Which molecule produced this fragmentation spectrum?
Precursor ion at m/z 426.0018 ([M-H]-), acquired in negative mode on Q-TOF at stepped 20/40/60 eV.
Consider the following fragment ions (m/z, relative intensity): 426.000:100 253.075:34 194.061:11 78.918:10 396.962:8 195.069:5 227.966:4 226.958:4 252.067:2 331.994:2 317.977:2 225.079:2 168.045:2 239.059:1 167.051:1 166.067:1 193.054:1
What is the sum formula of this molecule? C17H18BrNO5S
SMILES: CCOc1ccc(S(=O)(=O)Nc2ccc(C(=O)OC)cc2Br)c(C)c1
